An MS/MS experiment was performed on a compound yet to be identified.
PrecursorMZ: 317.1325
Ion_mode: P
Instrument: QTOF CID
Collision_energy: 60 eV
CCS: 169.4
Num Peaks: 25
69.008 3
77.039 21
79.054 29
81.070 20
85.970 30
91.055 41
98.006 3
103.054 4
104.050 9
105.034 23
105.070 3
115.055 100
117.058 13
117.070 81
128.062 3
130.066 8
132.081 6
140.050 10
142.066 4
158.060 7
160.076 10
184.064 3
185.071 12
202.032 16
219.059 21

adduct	[M+H]+
formula	C17H20N2O2S
smiles	c1(=O)nc(SCC2CCCCO2)[nH]c(-c2ccccc2)c1C
